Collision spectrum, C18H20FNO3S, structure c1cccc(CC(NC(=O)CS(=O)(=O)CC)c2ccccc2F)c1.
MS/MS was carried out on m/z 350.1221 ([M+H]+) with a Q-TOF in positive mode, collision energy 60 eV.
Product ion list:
5-30%: [77.0396,176.0617 [C14H8+],177.0710,184.0678,196.0692 [C14H9F+],197.0760 [C14H10F+]]
30-100%: [101.0392,103.0550,121.0456 [C8H6F+],178.0785,179.0850 [C14H11+],183.0617]
